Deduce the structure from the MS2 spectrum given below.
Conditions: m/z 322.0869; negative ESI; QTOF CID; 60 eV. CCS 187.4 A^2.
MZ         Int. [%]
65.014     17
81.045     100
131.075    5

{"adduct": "[M-H]-", "formula": "C14H17N3O4S", "groups": "carboxylic acid, aniline nitrogen, sulfonamide, benzene ring, pyrazole", "smiles": "Cn1ccc(S(=O)(=O)Nc2ccc(C(C)(C)C(=O)O)cc2)n1"}
